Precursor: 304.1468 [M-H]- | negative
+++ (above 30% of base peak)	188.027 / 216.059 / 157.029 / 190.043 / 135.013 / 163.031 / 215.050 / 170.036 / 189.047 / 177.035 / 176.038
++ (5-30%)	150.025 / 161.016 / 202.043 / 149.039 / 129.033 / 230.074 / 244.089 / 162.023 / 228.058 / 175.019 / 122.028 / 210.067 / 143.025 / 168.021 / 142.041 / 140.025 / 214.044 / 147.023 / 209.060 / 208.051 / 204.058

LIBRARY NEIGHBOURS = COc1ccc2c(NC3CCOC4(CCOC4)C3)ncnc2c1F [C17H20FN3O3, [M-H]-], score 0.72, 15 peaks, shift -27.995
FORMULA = C16H20FN3O2
SMILES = CCCC1(Nc2ncnc3c(F)c(OC)ccc23)CCOC1
INSTRUMENT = Bruker timsTOF Pro 2
COLLISION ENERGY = 60 eV
CCS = 172.8
